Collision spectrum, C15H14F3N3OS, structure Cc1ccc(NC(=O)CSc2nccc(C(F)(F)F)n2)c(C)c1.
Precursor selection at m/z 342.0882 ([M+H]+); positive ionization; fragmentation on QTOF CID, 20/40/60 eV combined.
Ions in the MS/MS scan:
dominant (30-100%): 193.0050, 221.0004. intermediate (5-30%): 165.9940, 149.0329. minor (0-5%): 98.0067, 110.0219, 147.0174, 122.0972, 172.9990, 134.0219, 115.9970, 342.0884.
